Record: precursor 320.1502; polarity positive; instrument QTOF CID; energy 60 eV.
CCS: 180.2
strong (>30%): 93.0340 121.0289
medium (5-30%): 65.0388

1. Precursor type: [M+H]+
2. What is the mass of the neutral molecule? 319.1420
3. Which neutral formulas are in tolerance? C10H21N7O3S (+0.8 ppm), C8H23F2N7S2 (+1.5 ppm), C13H17F4N5 (+2.9 ppm), C17H21NO5 (+3.0 ppm), C12H22ClN5O3 (+5.7 ppm); 33 CHNOPSFCl formulas within 10 ppm
4. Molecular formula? C17H21NO5
5. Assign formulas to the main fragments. 121.0289 C7H5O2+; 93.0340 C6H5O+; 65.0388 C5H5+
6. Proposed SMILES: O=C(O)C1CN(C(=O)c2ccc(OC3CCCC3)cc2)CCO1
